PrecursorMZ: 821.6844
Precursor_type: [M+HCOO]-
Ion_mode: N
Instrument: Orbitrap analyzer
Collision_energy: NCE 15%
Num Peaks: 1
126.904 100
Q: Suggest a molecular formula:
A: C15H11I4NO4
Q: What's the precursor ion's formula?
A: C16H12I4NO6-
Q: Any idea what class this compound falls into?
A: Amino acids, peptides, and analogues
Q: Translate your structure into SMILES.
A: NC(Cc1cc(I)c(Oc2cc(I)c(O)c(I)c2)c(I)c1)C(=O)O
Q: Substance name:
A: L-thyroxine
